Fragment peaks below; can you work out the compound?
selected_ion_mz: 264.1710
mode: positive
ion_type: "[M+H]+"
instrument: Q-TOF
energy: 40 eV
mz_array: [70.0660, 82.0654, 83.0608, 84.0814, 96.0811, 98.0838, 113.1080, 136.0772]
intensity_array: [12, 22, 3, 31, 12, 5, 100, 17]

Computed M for [M+H]+: 264.1710 - 1.0073 = 263.1637
Accurate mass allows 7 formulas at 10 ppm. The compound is C14H21N3O2 (+1.3 ppm, 6 rings plus double bonds).
Main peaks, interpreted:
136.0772 C8H10NO+, loss of C6H12N2O
113.1080 C6H13N2+, loss of C8H9NO2
84.0814 C5H10N+, loss of C9H12N2O2
82.0654 C5H8N+, loss of C9H14N2O2
70.0660 C4H8N+, loss of C10H14N2O2
Cleavage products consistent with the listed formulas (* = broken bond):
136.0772 *CC(=O)Nc1cccc(*)c1
113.1080 *CN1CCCNCC1
84.0814 *CCCNCC*
82.0654 *CCCNCC*
Answer: 2-(1,4-diazepan-1-yl)-N-(3-methoxyphenyl)acetamide; C14H21N3O2; COc1cccc(NC(=O)CN2CCCNCC2)c1
